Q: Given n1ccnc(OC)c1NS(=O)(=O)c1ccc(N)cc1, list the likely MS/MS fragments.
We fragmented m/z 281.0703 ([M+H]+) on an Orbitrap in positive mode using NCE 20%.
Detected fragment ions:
92.050: 7 C6H6N+
108.044: 11
126.066: 6 C5H8N3O+
156.011: 100 C6H6NO2S+
215.093: 3
281.070: 27 C11H13N4O3S+
